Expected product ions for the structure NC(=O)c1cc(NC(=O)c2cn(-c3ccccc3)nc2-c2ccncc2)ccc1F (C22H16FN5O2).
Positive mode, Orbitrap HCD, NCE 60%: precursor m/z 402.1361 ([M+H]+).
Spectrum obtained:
(138.035 0.14) [C7H5FNO+], (139.019 0.04), (164.014 0.13) [C8H3FNO2+], (220.087 0.03) [C14H10N3+], (248.082 1.00), (253.078 0.03)
